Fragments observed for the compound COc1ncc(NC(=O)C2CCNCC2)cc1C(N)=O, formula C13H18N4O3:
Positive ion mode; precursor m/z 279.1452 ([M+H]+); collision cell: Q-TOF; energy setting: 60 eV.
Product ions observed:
tall [above 30% of base peak]	77.0386 [C6H5+],84.0808 [C5H10N+],93.0441 [C5H5N2+],93.0572 [C6H7N+],94.0649 [C6H8N+]
medium [5-30%]	65.0383 [C5H5+],68.0506 [C4H6N+],78.0343 [C5H4N+],80.0514 [C5H6N+],82.0500,82.0645 [C5H8N+],92.0498 [C6H6N+],95.0595 [C5H7N2+],117.0544,146.0424,151.0518 [C7H7N2O2+]
CCS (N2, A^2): 172.4
